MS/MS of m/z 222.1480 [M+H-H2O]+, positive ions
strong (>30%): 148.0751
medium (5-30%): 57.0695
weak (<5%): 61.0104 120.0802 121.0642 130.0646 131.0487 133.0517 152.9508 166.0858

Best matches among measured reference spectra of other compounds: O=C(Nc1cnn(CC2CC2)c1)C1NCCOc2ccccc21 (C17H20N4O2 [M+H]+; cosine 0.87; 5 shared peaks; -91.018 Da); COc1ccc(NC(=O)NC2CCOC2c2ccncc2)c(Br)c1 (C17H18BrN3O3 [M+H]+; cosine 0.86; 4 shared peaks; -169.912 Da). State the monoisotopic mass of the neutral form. 239.1521. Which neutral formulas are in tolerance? C8H22ClN5O (0.0 ppm), C7H22N5O2P (+0.7 ppm), C11H23F2NS (-2.7 ppm), C6H18FN7O2 (+2.9 ppm), C13H21NO3 (-3.6 ppm). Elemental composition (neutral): C13H21NO3. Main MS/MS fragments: 166.0858 C9H12NO2+, 148.0751 C9H10NO+, 130.0646 C9H8N+, 121.0642 C8H9O+, 57.0695 C4H9+. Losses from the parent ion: C4H8 (butene) to 166.0858. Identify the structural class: Benzyl alcohols. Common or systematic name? Salbutamol. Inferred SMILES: CC(C)(C)NCC(O)c1ccc(O)c(CO)c1. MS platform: Orbitrap ID-X. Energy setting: NCE 30%.
